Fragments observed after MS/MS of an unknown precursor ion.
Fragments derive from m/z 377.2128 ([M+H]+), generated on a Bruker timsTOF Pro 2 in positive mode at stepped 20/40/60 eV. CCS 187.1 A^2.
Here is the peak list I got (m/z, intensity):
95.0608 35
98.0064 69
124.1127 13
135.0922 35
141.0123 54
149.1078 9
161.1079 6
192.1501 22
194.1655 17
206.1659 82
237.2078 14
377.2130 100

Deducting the [M+H]+ adduct from the precursor gives 377.2128 - 1.0073 = 376.2055 Da.
Elemental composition C18H28N6OS (+2.6 ppm, RDBE 8), picked from 49 formulas within 10 ppm.
MS2 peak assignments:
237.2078 C13H25N4+, loss of C5H4N2OS
206.1659 C12H20N3+, loss of C6H9N3OS
194.1655 C11H20N3+, loss of C7H9N3OS
192.1501 C11H18N3+, loss of C7H11N3OS
141.0123 C5H5N2OS+, loss of C13H24N4
135.0922 C8H11N2+, loss of C10H18N4OS
124.1127 C8H14N+, loss of C10H15N5OS
98.0064 C4H4NS+, loss of C14H25N5O
95.0608 C5H7N2+, loss of C13H22N4OS
Product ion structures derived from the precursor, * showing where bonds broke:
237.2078 *N(C)CC1CCCN(CC)C1c1cnn(C)c1
206.1659 *CC1CCCN(CC)C1c1cnn(C)c1
194.1655 *C1CCCN(CC)C1c1cnn(C)c1
192.1501 *C1CCCN(CC)C1c1cnn(C)c1
The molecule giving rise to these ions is CCN1CCCC(CN(C)C(=O)NCc2cscn2)C1c1cnn(C)c1 (C18H28N6OS).
